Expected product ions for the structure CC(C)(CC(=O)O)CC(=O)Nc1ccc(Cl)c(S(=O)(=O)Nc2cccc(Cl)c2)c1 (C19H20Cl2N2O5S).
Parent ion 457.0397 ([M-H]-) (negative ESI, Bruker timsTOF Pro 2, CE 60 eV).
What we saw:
{"MZ": [90.0345, 97.0664, 125.0036, 126.0115, 166.0058, 179.0616, 188.9650, 214.0323, 215.0387, 223.0767, 223.0855, 251.0149, 277.9919, 279.0001, 280.0075, 314.9767],
 "rel_int": [10, 20, 76, 88, 18, 91, 22, 43, 100, 38, 6, 9, 9, 34, 48, 32],
 "label": ["C6H4N-", "C6H9O-", "", "C6H5ClN-", "C8H5ClNO-", "", "", "", "", "", "", "", "", "C12H8ClN2O2S-", "", "C12H9Cl2N2O2S-"]}
